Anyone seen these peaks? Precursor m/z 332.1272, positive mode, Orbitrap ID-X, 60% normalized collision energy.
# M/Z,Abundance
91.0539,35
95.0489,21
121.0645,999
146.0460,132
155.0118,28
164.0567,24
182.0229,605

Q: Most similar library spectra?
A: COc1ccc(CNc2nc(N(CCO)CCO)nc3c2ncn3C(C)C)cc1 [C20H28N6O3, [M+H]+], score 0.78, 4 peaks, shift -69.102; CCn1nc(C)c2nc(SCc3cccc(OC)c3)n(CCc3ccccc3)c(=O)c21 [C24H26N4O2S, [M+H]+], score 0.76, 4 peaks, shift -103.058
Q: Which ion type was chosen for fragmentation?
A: [M+H]+
Q: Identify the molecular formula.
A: C16H18ClN5O
Q: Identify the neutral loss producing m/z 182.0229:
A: C10H14O
Q: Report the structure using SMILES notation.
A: COc1ccc(CNc2nc(Cl)nc3c2ncn3C(C)C)cc1
